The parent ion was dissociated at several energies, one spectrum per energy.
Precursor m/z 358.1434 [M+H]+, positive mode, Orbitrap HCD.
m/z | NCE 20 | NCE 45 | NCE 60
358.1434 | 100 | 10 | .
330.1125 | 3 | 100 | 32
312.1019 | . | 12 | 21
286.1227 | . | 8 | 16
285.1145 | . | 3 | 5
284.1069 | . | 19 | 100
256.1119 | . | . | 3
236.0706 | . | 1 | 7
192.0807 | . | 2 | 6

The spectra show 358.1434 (C23H20NO3+) as the strongest signal at low energy, with 284.1069 (C20H14NO+) taking its place at high energy.
Fragment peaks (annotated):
330.1125 C21H16NO3+, 312.1019 C21H14NO2+, 286.1227 C20H16NO+, 284.1069 C20H14NO+
What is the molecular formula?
C23H19NO3
Structure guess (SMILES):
CCOC(=O)Cc1cc(-c2ccccc2O)nc2ccc3ccccc3c12
